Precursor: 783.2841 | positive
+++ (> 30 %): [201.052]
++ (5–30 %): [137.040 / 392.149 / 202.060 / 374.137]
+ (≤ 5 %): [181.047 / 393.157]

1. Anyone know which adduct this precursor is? [2M+H]+
2. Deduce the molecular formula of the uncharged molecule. C21H20F3NO3
3. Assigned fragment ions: 202.060 C10H9F3O+; 201.052 C10H8F3O+
4. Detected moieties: carboxylic acid, amide, benzene ring, pyrrolidine, trifluoromethyl
5. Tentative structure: O=C(O)C1CN(C(=O)c2ccccc2CCC(F)(F)F)CC1c1ccccc1
6. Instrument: Bruker timsTOF Pro 2
7. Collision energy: 60 eV
8. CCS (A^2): 272.0
